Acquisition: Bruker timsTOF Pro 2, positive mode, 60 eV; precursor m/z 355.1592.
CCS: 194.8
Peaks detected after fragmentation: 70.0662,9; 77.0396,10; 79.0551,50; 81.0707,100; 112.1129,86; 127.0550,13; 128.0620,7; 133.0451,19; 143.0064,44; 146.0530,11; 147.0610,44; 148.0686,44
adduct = [M+H]+
formula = C18H24ClFN2O2
smiles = CN(CC1(O)CCCC1)C(=O)NC1CC(c2ccc(F)c(Cl)c2)C1
